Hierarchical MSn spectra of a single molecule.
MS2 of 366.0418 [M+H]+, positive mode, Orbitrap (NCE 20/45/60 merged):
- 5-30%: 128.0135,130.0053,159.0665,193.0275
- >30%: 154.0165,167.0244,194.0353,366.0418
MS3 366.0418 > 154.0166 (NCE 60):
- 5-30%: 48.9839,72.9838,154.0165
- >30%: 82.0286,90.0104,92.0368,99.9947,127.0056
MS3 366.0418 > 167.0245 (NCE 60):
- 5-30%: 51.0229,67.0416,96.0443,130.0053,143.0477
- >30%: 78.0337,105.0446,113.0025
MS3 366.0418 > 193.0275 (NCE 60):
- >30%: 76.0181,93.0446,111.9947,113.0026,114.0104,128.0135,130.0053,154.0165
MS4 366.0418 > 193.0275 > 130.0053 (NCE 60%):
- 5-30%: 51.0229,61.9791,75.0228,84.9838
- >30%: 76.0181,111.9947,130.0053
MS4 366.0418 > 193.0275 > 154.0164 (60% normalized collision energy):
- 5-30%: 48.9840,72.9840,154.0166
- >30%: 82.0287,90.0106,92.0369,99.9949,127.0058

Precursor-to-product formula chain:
C14H13ClN5O3S+ -(C6H7NO3S)-> C8H6ClN4+ -(C2HN)-> C6H5ClN3+
Elemental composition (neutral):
C14H12ClN5O3S
Canonical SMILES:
COc1cncc(S(=O)(=O)Nc2ccn(-c3ncccc3Cl)n2)c1
Which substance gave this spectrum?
N-[1-(3-chloropyridin-2-yl)-1H-pyrazol-3-yl]-5-methoxypyridine-3-sulfonamide
